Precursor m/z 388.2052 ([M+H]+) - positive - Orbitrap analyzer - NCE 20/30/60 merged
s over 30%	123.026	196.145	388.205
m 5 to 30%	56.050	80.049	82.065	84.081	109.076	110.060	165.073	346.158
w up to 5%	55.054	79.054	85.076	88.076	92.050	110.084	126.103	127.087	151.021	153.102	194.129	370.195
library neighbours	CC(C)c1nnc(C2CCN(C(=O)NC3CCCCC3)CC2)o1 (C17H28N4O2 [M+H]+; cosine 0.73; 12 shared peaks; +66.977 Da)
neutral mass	387.1980
candidate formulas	C21H29N3O2S (-0.3 ppm), C19H23F2N7 (-1.0 ppm), C26H26FNO (-5.0 ppm); 35 CHNOPSFCl formulas within 5 ppm
formula	C21H29N3O2S
fragments	346.158 C18H24N3O2S+; 196.145 C10H18N3O+; 165.073 C10H13S+; 123.026 C7H7S+; 109.076 C6H9N2+; 84.081 C5H10N+; 82.065 C5H8N+; 56.050 C3H6N+
diagnostic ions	84.081 = tetrahydropyridinium (piperidine type)
groups	amide; thioether; benzene ring; piperidine
smiles	CC(C)Sc1ccc(CC(=O)N2CCC(c3nnc(C(C)C)o3)CC2)cc1
